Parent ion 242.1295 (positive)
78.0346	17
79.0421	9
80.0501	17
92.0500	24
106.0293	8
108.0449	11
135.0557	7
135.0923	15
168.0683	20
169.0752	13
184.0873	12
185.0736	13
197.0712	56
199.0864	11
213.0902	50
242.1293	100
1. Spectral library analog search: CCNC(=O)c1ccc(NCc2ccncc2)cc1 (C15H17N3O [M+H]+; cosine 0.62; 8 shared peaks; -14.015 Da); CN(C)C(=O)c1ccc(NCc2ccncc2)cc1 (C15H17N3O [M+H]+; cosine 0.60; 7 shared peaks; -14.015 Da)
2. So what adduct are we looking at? [M+H]+
3. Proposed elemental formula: C14H15N3O
4. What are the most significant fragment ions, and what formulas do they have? 213.0902 C12H11N3O+, 197.0712 C12H9N2O+, 92.0500 C6H6N+
5. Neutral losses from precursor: C2H7N (dimethylamine or ethylamine) to 197.0712
6. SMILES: CCN(C(=O)c1cccnc1)c1ncccc1C
7. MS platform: Bruker timsTOF Pro 2
8. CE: 20/40/60 eV combined
9. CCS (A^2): 156.6
